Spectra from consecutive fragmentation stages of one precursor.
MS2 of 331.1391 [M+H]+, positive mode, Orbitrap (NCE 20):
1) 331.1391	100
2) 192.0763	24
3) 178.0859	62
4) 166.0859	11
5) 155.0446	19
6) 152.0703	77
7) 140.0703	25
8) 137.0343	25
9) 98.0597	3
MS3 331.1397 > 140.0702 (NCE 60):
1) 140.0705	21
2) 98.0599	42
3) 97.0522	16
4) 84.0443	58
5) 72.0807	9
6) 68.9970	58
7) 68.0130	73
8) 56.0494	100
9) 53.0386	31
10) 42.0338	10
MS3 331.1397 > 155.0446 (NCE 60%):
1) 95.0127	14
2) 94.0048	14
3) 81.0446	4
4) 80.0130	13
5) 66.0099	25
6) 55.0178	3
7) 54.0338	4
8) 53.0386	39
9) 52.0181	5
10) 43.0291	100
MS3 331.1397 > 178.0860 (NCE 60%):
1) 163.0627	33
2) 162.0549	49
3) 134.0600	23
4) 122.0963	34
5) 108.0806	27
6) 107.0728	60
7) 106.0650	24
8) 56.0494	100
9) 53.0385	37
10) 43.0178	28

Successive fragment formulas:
C16H19N4O4+ -(C9H9N3O2)-> C7H10NO2+
C16H19N4O4+ -(C6H7N3O2)-> C10H12NO2+
{"formula": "C16H18N4O4", "smiles": "Cc1cc(OC2CN(C(=O)c3ccc(=O)n(C)n3)C2)cc(=O)n1C"}
